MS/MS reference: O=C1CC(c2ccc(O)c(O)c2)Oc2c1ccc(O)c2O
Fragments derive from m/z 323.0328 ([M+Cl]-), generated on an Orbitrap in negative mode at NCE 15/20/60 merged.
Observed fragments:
107.013 7
123.008 8
135.044 81
151.003 12
169.014 5
287.056 100
323.030 3
